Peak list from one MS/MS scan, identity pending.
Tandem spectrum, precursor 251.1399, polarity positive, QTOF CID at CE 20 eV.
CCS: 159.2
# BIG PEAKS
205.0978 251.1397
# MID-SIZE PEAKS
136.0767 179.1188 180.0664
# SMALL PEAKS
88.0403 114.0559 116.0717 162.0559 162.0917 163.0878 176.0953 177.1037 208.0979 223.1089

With [M+H]+ as the ion type, we get M = 251.1399 - 1.0073 = 250.1326.
Even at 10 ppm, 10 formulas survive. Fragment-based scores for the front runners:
C10H19FN2O4 -1.0 ppm, 53%
C13H18N2O3 +3.5 ppm, 100%
C8H19ClN6O +6.9 ppm, 86%
C7H19N6O2P +7.6 ppm, 100%
Equal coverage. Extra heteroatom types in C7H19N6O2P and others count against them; C13H18N2O3 stands (+3.5 ppm, RDBE 6).
The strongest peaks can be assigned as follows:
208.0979 C11H14NO3+, loss of C2H5N
205.0978 C11H13N2O2+, loss of ethanol (C2H6O)
179.1188 C10H15N2O+, loss of C3H4O2
136.0767 C8H10NO+, loss of C5H9NO2
Fragment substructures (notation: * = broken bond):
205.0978 *C(=O)N1CCN(c2ccccc2O)CC1
179.1188 *N1CCN(c2ccccc2O)CC1
Record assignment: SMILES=c1(N2CCN(C(=O)OCC)CC2)ccccc1O; formula=C13H18N2O3
